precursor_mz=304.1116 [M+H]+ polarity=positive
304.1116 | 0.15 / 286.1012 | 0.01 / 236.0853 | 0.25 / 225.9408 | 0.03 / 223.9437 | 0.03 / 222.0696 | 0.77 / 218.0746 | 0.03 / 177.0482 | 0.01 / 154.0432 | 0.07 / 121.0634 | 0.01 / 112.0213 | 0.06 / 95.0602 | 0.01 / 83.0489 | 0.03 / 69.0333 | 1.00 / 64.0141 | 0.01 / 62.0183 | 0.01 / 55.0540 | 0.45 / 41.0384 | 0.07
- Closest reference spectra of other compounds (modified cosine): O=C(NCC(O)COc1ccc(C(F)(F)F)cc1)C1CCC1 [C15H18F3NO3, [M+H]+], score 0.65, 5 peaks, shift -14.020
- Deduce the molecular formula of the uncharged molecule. C15H17N3O2S
- Parent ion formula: C15H18N3O2S+
- Putative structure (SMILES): Cc1sc(-c2nnc(C3CC3)o2)cc1NC(=O)C1CCC1
- What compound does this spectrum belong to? N-[5-(5-CYCLOPROPYL-1,3,4-OXADIAZOL-2-YL)-2-METHYLTHIOPHEN-3-YL]CYCLOBUTANECARBOXAMIDE
- Which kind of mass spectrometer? Orbitrap ID-X
- Energy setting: stepped or merged NCE 15/20/60
